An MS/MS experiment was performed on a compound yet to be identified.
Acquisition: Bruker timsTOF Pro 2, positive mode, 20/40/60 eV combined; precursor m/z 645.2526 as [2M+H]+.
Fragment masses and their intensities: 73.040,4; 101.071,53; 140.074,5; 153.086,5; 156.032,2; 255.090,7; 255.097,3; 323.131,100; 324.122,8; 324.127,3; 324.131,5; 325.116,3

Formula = C15H16F2N4O2
Smiles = O=C(NCCCn1ccnc1)NC1COc2cc(F)cc(F)c21
